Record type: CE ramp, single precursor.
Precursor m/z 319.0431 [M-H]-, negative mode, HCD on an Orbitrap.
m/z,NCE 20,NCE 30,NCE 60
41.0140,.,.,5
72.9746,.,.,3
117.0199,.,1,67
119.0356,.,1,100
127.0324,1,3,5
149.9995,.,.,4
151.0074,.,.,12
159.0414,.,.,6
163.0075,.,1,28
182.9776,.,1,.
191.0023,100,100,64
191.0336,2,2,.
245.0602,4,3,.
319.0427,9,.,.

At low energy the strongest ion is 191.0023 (C7H3N4OS-), but at high energy 119.0356 (C5H3N4-) outgrows it.
Formula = C12H12N6OS2
Smiles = n1cnc(SCC(=O)Nc2nc(C)c(C)s2)c2[nH]cnc12
